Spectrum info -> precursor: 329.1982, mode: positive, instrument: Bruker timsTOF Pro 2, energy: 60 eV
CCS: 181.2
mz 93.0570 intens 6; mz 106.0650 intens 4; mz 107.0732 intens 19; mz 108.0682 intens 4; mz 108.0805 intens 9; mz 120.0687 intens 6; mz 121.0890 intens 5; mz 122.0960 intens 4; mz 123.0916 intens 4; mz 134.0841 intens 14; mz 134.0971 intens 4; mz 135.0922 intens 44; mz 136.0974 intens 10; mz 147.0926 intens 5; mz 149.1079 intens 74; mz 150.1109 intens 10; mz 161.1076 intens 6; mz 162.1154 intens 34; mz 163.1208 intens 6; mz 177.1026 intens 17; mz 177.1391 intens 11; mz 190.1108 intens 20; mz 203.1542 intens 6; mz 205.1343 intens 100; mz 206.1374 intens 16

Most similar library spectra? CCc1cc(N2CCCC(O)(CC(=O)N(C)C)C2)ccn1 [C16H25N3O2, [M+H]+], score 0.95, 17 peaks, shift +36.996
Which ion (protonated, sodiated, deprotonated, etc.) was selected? [M+H]+
What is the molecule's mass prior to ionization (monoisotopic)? 328.1899
MolecularFormula: C18H24N4O2
Main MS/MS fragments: 205.1343 C12H17N2O+; 149.1079 C9H13N2+; 135.0922 C8H11N2+
Structure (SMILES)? CCc1cc(N2CCCC(O)(Cc3nc(C4CC4)no3)C2)ccn1
